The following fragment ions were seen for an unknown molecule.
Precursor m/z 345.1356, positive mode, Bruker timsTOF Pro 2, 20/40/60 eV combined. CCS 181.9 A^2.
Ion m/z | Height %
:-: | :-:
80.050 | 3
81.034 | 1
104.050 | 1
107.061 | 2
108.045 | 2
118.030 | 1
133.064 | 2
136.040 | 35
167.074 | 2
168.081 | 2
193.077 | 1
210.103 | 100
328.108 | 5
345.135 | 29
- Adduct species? [M+H]+
- Composition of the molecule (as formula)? C20H16N4O2
- Top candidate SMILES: Cc1cc(=O)[nH]cc1C(=O)Nc1nc2ccccc2n1-c1ccccc1
- Compound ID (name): 4-methyl-6-oxo-N-(1-phenyl-1H-1,3-benzodiazol-2-yl)-1,6-dihydropyridine-3-carboxamide
